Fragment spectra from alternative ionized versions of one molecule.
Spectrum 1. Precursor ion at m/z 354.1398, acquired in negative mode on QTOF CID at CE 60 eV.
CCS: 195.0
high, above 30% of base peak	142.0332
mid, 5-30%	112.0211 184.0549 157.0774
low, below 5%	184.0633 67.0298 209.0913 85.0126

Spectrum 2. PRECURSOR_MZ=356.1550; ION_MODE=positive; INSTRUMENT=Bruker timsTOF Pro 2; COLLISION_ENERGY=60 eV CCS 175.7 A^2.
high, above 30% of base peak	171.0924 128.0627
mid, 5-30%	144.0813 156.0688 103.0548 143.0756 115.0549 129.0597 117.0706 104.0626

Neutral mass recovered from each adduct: 355.1471 from 354.1398 as [M-H]-; 355.1477 from 356.1550 as [M+H]+.
{"formula": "C18H21N5OS", "fragments": "from the [M+H]+ precursor, 171.0924 C11H11N2+, 156.0688 C10H8N2+, 104.0626 C8H8+, 103.0548 C8H7+", "smiles": "Cc1cc(-n2cccn2)ccc1CNc1nc(C2CCOCC2)ns1", "name": "N-{[2-methyl-4-(1H-pyrazol-1-yl)phenyl]methyl}-3-(oxan-4-yl)-1,2,4-thiadiazol-5-amine"}
